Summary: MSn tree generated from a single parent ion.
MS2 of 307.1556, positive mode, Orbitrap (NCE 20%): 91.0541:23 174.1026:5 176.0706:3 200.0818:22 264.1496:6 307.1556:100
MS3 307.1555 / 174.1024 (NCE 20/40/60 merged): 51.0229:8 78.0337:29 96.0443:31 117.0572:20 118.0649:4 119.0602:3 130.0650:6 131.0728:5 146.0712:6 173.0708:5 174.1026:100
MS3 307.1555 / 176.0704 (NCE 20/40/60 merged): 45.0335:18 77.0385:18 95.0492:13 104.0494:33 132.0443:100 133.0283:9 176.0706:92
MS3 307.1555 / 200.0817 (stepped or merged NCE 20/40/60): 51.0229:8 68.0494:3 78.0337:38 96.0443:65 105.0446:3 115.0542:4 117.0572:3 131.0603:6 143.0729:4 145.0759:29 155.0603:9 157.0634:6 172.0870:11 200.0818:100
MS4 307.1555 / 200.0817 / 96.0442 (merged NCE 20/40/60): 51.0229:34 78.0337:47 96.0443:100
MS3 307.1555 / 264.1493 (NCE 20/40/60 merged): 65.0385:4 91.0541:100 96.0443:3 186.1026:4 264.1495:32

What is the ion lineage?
C18H19N4O+, minus C8H7NO gives C10H12N3+
C18H19N4O+, minus C7H9N gives C11H10N3O+
C18H19N4O+, minus CHNO gives C17H18N3+
ADDUCT: [M+H]+
FORMULA: C18H18N4O
SMILES: CCc1c(C(=O)NCc2ccccc2)cnn1-c1ccccn1
